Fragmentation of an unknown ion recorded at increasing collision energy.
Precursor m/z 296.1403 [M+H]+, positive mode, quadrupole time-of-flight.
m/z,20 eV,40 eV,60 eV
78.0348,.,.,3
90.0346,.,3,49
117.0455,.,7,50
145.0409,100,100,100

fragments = 145.0409 C8H5N2O+; 117.0455 C7H5N2+; 90.0346 C6H4N+
formula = C17H17N3O2
smiles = COCCc1ccccc1NC(=O)c1cnn2ccccc12
